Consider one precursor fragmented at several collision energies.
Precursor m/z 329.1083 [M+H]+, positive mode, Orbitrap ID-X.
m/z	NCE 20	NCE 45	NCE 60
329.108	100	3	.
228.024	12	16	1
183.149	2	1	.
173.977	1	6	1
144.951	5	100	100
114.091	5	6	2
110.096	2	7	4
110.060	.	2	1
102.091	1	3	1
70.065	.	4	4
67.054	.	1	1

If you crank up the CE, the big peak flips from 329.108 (C15H22ClN2O2S+) to 144.951 (C5H2ClOS+).
FRAGMENTS: 228.024 C10H11ClNOS+; 144.951 C5H2ClOS+
FORMULA: C15H21ClN2O2S
SMILES: COC1CCN(C2CCN(C(=O)c3ccc(Cl)s3)CC2)C1
